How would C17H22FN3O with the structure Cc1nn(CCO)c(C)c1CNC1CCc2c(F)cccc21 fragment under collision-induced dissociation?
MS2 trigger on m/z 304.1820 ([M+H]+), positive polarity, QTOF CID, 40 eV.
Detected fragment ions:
data = [(68.050, 2, "C4H6N+"), (82.066, 8), (109.076, 70, "C6H9N2+"), (135.061, 9, "C9H8F+"), (135.092, 10, "C8H11N2+"), (141.103, 2, "C7H13N2O+"), (153.103, 100, "C8H13N2O+")]
Ion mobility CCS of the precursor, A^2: 170.4
